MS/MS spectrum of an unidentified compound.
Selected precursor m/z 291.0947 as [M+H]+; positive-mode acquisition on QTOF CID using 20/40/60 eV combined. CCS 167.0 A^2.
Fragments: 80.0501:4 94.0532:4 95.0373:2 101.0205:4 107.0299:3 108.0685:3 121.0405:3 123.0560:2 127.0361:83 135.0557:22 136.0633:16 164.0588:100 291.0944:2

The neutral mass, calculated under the [M+H]+ assumption, is 291.0947 - 1.0073 = 290.0874 Da.
Only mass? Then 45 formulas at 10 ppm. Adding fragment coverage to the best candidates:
C8H12F2N8S +0.2 ppm, 100%
C12H13F3N2O3 -1.4 ppm, 100%
C15H12F2N2O2 +2.5 ppm, 100%
Product-ion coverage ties C15H12F2N2O2 with C8H12F2N8S; formula assigned as C15H12F2N2O2 (+2.5 ppm, RDBE 10).
Product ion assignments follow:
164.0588 C8H8N2O2+, loss of C7H5F2
136.0633 C7H8N2O+, loss of C8H5F2O
135.0557 C7H7N2O+, loss of C8H6F2O
127.0361 C7H5F2+, loss of C8H8N2O2
108.0685 C6H8N2+, loss of C9H5F2O2
Cleavage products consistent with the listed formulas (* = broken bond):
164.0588 *Nc1ccc2c(c1)OCC(=O)N2
127.0361 *Cc1ccc(F)cc1F
Identified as c1(NCc2ccc(F)cc2F)ccc2c(c1)OCC(=O)N2 (molecular formula C15H12F2N2O2).
